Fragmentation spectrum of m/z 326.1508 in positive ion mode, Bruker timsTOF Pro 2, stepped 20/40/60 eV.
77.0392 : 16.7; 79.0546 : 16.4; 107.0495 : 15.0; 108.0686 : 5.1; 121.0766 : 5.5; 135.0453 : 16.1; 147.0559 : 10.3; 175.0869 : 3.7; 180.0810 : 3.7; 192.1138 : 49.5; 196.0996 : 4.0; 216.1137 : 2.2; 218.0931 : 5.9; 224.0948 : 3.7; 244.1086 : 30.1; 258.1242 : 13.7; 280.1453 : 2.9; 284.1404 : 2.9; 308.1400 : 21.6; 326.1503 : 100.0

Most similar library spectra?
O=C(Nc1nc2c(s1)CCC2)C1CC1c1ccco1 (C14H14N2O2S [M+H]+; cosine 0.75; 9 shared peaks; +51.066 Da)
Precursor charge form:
[M+H]+
Candidate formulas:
C18H19N3O3 (+2.7 ppm), C10H23N5O5S (+4.7 ppm), C14H25ClFNO4 (-6.4 ppm), C15H20F5NO (-9.2 ppm); 38 CHNOPSFCl formulas within 10 ppm
Based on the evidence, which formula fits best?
C18H19N3O3
Canonical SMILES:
O=C(Nc1cccc(N2CCCNC2=O)c1)C1CC1c1ccco1
